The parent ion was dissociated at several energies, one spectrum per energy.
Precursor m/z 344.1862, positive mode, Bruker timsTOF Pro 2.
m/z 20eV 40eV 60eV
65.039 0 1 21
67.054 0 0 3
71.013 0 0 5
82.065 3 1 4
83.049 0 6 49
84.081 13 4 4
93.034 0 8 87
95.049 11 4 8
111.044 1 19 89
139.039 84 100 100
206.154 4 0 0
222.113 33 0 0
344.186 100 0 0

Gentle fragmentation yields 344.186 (C20H26NO4+) as the main ion, while stronger fragmentation makes 139.039 (C7H7O3+) the main ion.
Question: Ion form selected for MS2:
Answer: [M+H]+
Question: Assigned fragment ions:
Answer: 222.113 C12H16NO3+, 139.039 C7H7O3+, 111.044 C6H7O2+, 95.049 C6H7O+, 93.034 C6H5O+, 84.081 C5H10N+, 83.049 C5H7O+, 65.039 C5H5+
Question: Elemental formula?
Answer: C20H25NO4
Question: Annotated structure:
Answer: c1cc(C)cc(OC2CCN(Cc3cc(C)c(C(=O)O)o3)CC2)c1C
